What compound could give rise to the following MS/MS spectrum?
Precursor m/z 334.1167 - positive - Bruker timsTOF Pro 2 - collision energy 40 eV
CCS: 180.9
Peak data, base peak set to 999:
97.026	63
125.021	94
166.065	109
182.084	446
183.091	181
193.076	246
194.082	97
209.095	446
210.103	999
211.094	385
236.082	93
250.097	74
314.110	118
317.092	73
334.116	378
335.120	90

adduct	[M+H]+
neutral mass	333.1089
precursor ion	C17H15F3N3O+
neutral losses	FH (hydrogen fluoride) to 314.110
formula	C17H14F3N3O
smiles	O=C(CCC(F)(F)F)Nc1ccc(-n2ncc3ccccc32)cc1
